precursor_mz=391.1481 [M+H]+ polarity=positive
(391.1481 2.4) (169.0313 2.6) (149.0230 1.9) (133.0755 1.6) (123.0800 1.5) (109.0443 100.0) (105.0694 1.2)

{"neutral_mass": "390.1413", "candidate_formulas": "C16H22N8S2 (-0.2 ppm), C15H24ClFN6OS (+0.9 ppm), C20H23FN2O3S (-1.3 ppm), C14H23ClN6O5 (-2.6 ppm), C15H26F4N2OS2 (-3.7 ppm); 66 CHNOPSFCl formulas within 5 ppm", "formula": "C20H23FN2O3S", "smiles": "Cc1ccc(S(=O)(=O)NCC2CC(=O)N(Cc3ccc(F)cc3)C2)c(C)c1", "instrument": "Orbitrap ID-X", "collision_energy": "NCE 30"}
